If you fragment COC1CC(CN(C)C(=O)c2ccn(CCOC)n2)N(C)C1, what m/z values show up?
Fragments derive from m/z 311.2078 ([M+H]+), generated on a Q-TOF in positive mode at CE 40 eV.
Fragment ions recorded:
big peaks	96.0814 [C6H10N+]; 128.1078 [C7H14NO+]; 153.0668 [C7H9N2O2+]
mid-size peaks	81.0575 [C5H7N+]; 82.0650 [C5H8N+]; 94.0658 [C6H8N+]; 95.0243 [C4H3N2O+]
small peaks	85.0650 [C5H9O+]
